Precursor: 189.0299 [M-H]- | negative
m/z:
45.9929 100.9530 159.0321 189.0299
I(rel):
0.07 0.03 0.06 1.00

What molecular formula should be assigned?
C9H6N2O3
State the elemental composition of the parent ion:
C9H5N2O3-
Which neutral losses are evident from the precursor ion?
NO (nitric oxide) to 159.0321
Rings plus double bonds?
8
Class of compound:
Nitroquinolines and derivatives
Detected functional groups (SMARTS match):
phenol; nitro; benzene ring; pyridine
Identify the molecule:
Nitroxoline
Structural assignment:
O=[N+]([O-])c1ccc(O)c2ncccc12
Instrument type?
Orbitrap ID-X
Which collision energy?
NCE 20/45/60 merged
